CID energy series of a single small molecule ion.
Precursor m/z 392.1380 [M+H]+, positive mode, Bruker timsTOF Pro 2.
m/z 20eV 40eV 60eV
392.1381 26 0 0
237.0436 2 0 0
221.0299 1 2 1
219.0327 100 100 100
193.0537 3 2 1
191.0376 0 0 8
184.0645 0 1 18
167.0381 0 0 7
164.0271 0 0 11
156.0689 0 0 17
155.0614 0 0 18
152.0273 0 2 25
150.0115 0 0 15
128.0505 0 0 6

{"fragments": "219.0327 C11H8ClN2O+; 156.0689 C10H8N2+", "formula": "C19H22ClN3O4", "smiles": "Cc1c(C(=O)N(CCC(=O)O)C2CCOCC2)cnn1-c1ccccc1Cl"}
